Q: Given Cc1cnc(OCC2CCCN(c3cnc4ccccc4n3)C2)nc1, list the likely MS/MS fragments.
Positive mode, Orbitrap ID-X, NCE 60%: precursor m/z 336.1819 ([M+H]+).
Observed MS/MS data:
mz,intensity,formula
79.0540,2,C6H7+
81.0697,4,C6H9+
129.0446,2,C8H5N2+
131.0601,27,C8H7N2+
145.0757,2,C9H9N2+
147.0551,5,C8H7N2O+
158.0710,9,C9H8N3+
172.0867,100,C10H10N3+
184.0868,2,C11H10N3+
198.1022,5,C12H12N3+
226.1337,14,C14H16N3+
